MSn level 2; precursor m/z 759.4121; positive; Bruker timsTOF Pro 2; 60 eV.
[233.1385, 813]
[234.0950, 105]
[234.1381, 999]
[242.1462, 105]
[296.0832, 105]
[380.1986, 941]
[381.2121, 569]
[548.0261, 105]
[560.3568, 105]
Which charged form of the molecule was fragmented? [2M+H]+. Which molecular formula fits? C21H25N5O2. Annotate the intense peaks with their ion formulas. 233.1385 C12H17N4O+. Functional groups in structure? amide, benzene ring, piperazine, morpholine, pyrimidine. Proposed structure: O=C(C1Cc2ccccc21)N1CCN(c2cc(N3CCOCC3)ncn2)CC1.
